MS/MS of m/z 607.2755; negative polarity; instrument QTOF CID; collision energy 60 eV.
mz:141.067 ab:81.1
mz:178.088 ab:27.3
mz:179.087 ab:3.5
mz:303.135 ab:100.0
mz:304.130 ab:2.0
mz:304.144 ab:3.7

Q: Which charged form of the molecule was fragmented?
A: [2M-H]-
Q: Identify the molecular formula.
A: C16H20N2O4
Q: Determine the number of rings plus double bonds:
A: 8
Q: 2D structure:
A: CC(C(=O)O)C(NC(=O)CN1CCCC1=O)c1ccccc1
Q: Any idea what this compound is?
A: 2-methyl-3-[2-(2-oxopyrrolidin-1-yl)acetamido]-3-phenylpropanoic acid
